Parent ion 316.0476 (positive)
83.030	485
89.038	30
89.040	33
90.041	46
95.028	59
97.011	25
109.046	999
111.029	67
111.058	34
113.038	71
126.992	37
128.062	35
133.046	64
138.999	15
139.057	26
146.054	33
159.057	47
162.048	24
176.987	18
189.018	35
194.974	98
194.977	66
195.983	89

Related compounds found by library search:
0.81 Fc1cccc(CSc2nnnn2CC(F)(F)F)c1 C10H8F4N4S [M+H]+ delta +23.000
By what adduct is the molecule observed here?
[M+H]+
MolecularFormula:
C13H14FNO3S2
Notable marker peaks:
109.046 = fluorobenzyl
Unsaturation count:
7
Annotated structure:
COc1ccc(F)cc1CN(C)S(=O)(=O)c1cccs1
Instrument:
Bruker timsTOF Pro 2
Which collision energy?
60 eV
CCS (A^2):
159.7
